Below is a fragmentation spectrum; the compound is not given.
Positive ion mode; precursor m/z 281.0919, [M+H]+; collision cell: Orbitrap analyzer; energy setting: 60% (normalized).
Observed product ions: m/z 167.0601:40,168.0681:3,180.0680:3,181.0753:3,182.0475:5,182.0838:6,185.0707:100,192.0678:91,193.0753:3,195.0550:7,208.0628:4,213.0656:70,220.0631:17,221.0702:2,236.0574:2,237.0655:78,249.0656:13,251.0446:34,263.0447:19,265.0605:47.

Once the [M+H]+ adduct is accounted for, M = 281.0919 - 1.0073 = 280.0846 Da.
There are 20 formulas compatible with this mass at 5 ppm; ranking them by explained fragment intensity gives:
C7H14FN6O3P -1.0 ppm, 99%
C16H12N2O3 -0.6 ppm, 97%
C10H13N6O2P +3.1 ppm, 78%
C9H9FN8O2 +4.9 ppm, 78%
Tied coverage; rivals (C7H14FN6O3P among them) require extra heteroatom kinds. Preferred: C16H12N2O3, -0.6 ppm, RDBE 12.
Key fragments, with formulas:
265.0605 C15H9N2O3+, loss of CH4
251.0446 C14H7N2O3+, loss of C2H6
237.0655 C14H9N2O2+, loss of C2H4O
220.0631 C14H8N2O+, loss of C2H5O2
192.0678 C13H8N2+, loss of C3H5O3
Substructure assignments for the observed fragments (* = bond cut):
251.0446 *Oc1c(O*)c2nccc3c4ccccc4n(c1=O)c23
220.0631 *c1c(*)c2nccc3c4ccccc4n(c1=O)c23
NP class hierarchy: Alkaloids > Tryptophan alkaloids > Carboline alkaloids
Identity: 4,5-DIMETHOXYCANTHIN-6-ONE, C16H12N2O3, structure c1cnc2c(OC)c(OC)c(=O)n3c4ccccc4c1c23.
